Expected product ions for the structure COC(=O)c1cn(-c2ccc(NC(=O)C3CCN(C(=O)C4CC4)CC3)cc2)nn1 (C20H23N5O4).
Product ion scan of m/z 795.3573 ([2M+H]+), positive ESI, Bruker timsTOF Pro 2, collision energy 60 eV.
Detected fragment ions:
major: 112.076
moderate: 84.081, 110.059, 152.105, 191.082, 270.125
minor: 69.034, 94.065, 152.111, 159.057, 241.097
CCS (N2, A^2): 284.7
